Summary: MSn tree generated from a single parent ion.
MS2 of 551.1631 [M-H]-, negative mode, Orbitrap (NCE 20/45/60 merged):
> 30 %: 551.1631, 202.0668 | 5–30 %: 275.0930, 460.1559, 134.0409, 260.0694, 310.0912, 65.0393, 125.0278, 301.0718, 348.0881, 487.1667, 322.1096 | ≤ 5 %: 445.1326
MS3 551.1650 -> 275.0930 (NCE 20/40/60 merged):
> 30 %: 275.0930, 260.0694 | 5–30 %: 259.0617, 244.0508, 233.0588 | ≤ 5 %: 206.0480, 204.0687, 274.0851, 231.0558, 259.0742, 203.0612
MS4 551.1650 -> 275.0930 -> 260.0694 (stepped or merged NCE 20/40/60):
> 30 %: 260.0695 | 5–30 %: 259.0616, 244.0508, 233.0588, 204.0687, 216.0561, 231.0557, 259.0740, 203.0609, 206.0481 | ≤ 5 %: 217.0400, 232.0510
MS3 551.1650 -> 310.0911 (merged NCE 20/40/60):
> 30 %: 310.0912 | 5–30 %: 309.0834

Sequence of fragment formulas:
C30H21F2N6O3- -(C14H10F2N2O2)-> C16H11N4O- -(CH3)-> C15H8N4O-
Question: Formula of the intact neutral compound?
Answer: C30H22F2N6O3
Question: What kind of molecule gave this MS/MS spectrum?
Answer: Anilides
Question: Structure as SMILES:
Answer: c1(Oc2ccc(NC(=O)c3ccc(C)n(-c4ccc(F)cc4)c3=O)cc2F)cc2cnn(C)c2cc1-c1cn[nH]c1
Question: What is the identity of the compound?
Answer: Merestinib
